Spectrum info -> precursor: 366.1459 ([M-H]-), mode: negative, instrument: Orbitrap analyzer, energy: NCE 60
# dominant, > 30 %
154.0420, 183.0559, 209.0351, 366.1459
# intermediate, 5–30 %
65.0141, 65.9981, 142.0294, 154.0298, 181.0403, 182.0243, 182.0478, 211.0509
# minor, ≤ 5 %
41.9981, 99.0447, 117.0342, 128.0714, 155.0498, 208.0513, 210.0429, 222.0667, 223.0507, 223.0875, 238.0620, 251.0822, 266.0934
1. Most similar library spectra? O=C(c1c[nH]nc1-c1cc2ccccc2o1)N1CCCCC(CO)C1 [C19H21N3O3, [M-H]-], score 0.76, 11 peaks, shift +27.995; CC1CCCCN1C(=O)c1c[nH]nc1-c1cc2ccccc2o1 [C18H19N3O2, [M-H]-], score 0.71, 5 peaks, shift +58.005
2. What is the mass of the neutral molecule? 367.1532
3. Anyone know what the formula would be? C20H21N3O4
4. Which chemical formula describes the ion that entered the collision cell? C20H20N3O4-
5. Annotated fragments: 209.0351 C12H5N2O2-, 183.0559 C11H7N2O-, 181.0403 C11H5N2O-
6. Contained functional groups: amide, benzene ring, morpholine, furan, pyrazole
7. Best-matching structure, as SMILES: O=C(c1cn[nH]c1-c1cc2ccccc2o1)N1CCOC2(CCCOC2)C1
